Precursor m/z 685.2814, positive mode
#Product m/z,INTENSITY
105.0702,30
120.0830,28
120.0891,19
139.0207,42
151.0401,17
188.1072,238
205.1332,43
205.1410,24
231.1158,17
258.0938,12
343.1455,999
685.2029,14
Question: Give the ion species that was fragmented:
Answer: [2M+H]+
Question: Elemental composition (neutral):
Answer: C19H19FN2O3
Question: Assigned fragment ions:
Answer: 343.1455 C19H20FN2O3+, 205.1332 C12H17N2O+, 188.1072 C12H14NO+
Question: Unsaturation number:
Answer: 11
Question: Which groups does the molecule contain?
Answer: amide; lactam; phenol; benzene ring; aryl fluoride
Question: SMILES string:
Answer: c1ccc(CNC(=O)c2c(O)cccc2F)c(CN2CCCC2=O)c1
Question: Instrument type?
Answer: Bruker timsTOF Pro 2
Question: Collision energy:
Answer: 20/40/60 eV combined
Question: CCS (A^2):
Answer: 242.5
